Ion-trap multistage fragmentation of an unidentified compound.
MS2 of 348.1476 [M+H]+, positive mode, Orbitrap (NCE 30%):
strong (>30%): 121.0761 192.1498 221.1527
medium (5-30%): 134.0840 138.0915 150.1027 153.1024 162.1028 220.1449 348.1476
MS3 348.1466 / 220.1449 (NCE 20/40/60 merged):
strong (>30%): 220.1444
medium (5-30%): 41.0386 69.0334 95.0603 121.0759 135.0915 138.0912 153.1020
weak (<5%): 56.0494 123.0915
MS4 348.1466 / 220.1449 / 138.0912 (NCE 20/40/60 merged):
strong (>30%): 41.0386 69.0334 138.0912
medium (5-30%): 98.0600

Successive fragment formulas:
C18H23ClN3O2+, minus C6H5ClO gives C12H18N3O+, minus C4H6N2 gives C8H12NO+
Elemental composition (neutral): C18H22ClN3O2
In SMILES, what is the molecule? Cc1cnn(CC2CN(C(=O)C(C)(C)Oc3ccc(Cl)cc3)C2)c1
